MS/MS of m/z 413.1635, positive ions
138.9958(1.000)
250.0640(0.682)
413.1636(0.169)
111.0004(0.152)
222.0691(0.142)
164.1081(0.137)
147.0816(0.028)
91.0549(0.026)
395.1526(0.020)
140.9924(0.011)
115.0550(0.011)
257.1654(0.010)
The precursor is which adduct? [M+H]+. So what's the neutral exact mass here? 412.1554. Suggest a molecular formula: C23H25ClN2O3. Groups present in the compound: amide; methoxy; benzene ring; piperidine; aryl chloride. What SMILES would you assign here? COc1cccc(C2(NC(=O)C3CCCN(C(=O)c4ccc(Cl)cc4)C3)CC2)c1. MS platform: Bruker timsTOF Pro 2. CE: stepped 20/40/60 eV. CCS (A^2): 197.5.
